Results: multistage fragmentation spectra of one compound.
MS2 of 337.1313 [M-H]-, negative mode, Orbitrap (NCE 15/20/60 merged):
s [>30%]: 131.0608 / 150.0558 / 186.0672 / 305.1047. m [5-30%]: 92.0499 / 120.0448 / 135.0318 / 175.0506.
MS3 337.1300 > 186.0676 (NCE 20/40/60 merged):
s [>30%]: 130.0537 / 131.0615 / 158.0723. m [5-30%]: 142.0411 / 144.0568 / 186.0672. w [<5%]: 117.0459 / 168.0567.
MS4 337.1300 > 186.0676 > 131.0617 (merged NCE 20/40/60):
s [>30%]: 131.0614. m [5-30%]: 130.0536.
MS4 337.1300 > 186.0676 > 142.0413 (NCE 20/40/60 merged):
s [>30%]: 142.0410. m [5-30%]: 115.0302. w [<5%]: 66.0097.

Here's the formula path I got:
C18H17N4O3- -(C8H9NO2)-> C10H8N3O- -(C2HNO)-> C8H7N2-
Deduce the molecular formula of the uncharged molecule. C18H18N4O3. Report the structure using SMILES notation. COC(=O)c1ccccc1NC(=O)CNCn1cnc2ccccc21.
